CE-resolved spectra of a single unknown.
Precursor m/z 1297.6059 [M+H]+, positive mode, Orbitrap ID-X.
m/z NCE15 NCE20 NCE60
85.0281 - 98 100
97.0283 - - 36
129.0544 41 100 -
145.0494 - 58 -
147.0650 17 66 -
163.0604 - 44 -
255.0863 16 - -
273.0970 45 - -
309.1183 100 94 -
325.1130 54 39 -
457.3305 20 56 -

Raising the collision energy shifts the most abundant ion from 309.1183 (C12H21O9+) to 85.0281 (C4H5O2+).
1. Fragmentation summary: 325.1130 C12H21O10+; 309.1183 C12H21O9+; 273.0970 C12H17O7+; 163.0604 C6H11O5+; 147.0650 C6H11O4+; 145.0494 C6H9O4+; 129.0544 C6H9O3+; 97.0283 C5H5O2+
2. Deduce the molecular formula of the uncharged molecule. C60H96O30
3. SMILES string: CC1OC(OC2C(CO)OC(OCC3OC(OC(=O)C45CCC(C)(C)CC4C4=CCC6C7(C)CC(O)C(OC8OC(CO)C(O)C(O)C8O)C(C)(C(=O)O)C7CCC6(C)C4(C)CC5)C(OC4OC(CO)C(O)C(O)C4O)C(O)C3O)C(O)C2O)C(O)C(O)C1O
